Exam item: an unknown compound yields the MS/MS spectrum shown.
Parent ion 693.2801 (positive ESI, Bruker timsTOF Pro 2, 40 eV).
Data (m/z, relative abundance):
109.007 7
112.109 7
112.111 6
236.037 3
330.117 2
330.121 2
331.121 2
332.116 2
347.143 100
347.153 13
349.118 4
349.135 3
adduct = [2M+H]+
formula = C15H23FN2O4S
groups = methoxy, primary amine, sulfonamide, benzene ring, aryl fluoride
smiles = COc1cc(F)c(S(=O)(=O)NC2CCCCC2CN)cc1OC
name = N-[2-(aminomethyl)cyclohexyl]-2-fluoro-4,5-dimethoxybenzene-1-sulfonamide
